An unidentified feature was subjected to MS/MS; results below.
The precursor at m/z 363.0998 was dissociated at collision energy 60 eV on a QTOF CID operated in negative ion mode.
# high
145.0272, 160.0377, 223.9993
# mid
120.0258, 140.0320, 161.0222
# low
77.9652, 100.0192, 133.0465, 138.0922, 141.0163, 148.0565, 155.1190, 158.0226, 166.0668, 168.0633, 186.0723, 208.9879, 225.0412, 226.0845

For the [M-H]- case the neutral comes to 363.0998 + 1.0073 = 364.1071 Da.
The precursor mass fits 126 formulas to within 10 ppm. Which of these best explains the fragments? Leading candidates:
C15H19F3N2O3S +0.6 ppm, 100%
C13H16N8O3S +1.3 ppm, 100%
C13H14ClFN10 -1.3 ppm, 98%
C10H17FN8O4S -1.9 ppm, 99%
C11H18F2N8S2 +1.9 ppm, 98%
Candidates C15H19F3N2O3S and C13H16N8O3S explain the spectrum equally; C15H19F3N2O3S is correct (+0.6 ppm, RDBE 6).
With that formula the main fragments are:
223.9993 C7H5F3NO2S-, loss of C8H13NO
155.1190 C8H15N2O-, loss of C7H3F3O2S
145.0272 C7H4F3-, loss of C8H14N2O3S
77.9652 NO2S-, loss of C15H18F3NO
Here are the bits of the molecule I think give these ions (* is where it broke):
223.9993 *NS(=O)(=O)c1ccc(C(F)(F)F)cc1
155.1190 *NC1(C(=O)NCC)CCCC1
145.0272 *c1ccc(C(F)(F)F)cc1
77.9652 *NS(*)(=O)=O
Hence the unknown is CCNC(=O)C1(NS(=O)(=O)c2ccc(C(F)(F)F)cc2)CCCC1, corresponding to C15H19F3N2O3S.
